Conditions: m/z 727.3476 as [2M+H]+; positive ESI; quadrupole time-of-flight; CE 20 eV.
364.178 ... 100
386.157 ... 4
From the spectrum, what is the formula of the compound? C20H21N5O2. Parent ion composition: C40H43N10O4+. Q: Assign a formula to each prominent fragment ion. 364.178 C20H22N5O2+.
